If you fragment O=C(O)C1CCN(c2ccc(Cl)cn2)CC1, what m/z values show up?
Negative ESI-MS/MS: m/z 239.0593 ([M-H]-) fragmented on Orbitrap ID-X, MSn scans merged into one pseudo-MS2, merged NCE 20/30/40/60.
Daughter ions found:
mz,intensity,formula
127.007,15,C5H4ClN2-
155.061,9,
157.077,5,C10H9N2-
159.092,5,C10H11N2-
195.069,26,C10H12ClN2-
239.059,100,C11H12ClN2O2-
